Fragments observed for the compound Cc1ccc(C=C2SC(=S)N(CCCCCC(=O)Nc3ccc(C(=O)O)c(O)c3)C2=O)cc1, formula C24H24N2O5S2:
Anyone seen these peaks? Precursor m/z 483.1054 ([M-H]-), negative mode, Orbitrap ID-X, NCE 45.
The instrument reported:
57.9752:100[CNS-] 108.0449:6[C6H6NO-] 115.0549:27[C9H7-] 134.0244:23[C7H4NO2-] 140.0174:3[C6H6NOS-] 147.0272:5[C9H7S-] 175.0219:9 204.1024:5[C12H14NO2-] 240.0845:8[C15H14NS-] 245.0746:9[C13H13N2OS-] 247.1083:9[C13H15N2O3-] 249.1027:5 250.0870:3 263.0851:30[C13H15N2O2S-] 266.0638:3 303.0789:2 307.0750:3[C14H15N2O4S-] 345.1604:7[C22H21N2O2-] 363.1706:4[C22H23N2O3-]
